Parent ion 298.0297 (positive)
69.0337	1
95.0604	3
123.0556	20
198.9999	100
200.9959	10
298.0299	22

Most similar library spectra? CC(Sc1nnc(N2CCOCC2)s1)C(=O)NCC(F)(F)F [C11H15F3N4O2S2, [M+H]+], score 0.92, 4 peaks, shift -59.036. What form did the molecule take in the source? [M+H]+. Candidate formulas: C11H5F6NO2 (-0.1 ppm), C9H10F3N3OS2 (+2.3 ppm), C13H10Cl2FN3 (-3.9 ppm), C8H6F3N3O6 (+5.2 ppm), C6H14F2NO6PS (-7.8 ppm); 62 CHNOPSFCl formulas within 10 ppm. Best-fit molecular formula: C9H10F3N3OS2. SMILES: O=C(CSc1nnc(C2CC2)s1)NCC(F)(F)F. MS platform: Bruker timsTOF Pro 2. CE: 20 eV. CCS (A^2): 160.7.
